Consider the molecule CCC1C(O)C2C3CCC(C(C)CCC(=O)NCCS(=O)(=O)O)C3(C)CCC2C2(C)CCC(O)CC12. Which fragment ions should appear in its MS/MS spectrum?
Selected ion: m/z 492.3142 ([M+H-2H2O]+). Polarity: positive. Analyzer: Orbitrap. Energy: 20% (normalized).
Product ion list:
126.0215: 21, 177.1634: 12, 189.1635: 28, 203.1792: 17, 229.1950: 17, 288.1262: 12, 367.2988: 23, 492.3136: 100
